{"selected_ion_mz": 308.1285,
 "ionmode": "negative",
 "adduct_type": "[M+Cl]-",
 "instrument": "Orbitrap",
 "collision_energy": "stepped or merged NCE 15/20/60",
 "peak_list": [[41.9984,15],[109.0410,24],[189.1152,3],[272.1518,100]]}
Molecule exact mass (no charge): 273.1590. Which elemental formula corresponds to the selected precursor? C14H19ClN5O-. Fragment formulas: 272.1518 C14H18N5O-, 109.0410 C5H5N2O-, 41.9984 CNO-. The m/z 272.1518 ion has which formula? C14H18N5O-. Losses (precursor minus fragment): ClH (hydrogen chloride) to 272.1518. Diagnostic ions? 41.9984 = cyanate. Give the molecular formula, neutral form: C14H19N5O. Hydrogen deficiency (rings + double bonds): 8. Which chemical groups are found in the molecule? pyrimidine. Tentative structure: Cc1cc(=O)[nH]c(CNc2cc(CC(C)C)ncn2)n1.
